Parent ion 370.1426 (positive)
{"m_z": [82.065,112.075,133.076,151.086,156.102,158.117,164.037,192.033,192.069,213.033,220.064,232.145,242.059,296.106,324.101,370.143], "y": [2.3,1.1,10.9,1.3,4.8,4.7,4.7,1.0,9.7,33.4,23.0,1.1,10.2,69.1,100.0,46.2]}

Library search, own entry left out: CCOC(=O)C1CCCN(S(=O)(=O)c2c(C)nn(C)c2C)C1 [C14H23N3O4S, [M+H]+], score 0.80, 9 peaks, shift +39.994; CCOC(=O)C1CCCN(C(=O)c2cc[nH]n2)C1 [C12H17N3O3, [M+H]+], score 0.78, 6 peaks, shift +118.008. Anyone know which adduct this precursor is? [M+H]+. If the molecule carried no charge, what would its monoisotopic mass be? 369.1358. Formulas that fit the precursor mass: C16H23N3O5S (-1.4 ppm), C12H19F4N7S (-1.5 ppm), C11H23F4N3O4S (+2.1 ppm), C22H21F2NS (-2.6 ppm), C16H29ClFNOS2 (-2.7 ppm); 41 CHNOPSFCl formulas within 5 ppm. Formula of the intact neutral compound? C16H23N3O5S. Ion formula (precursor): C16H24N3O5S+. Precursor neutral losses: C2H6O (ethanol) to 324.101. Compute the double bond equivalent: 7. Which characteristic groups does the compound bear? ester; lactam; sulfonamide; piperidine. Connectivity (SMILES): CCOC(=O)C1CCN(S(=O)(=O)c2cc3n(c2)CCCNC3=O)CC1. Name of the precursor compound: ETHYL 1-({1-OXO-1H,2H,3H,4H,5H-PYRROLO[1,2-A][1,4]DIAZEPIN-8-YL}SULFONYL)PIPERIDINE-4-CARBOXYLATE. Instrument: Orbitrap ID-X. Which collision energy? NCE 20.
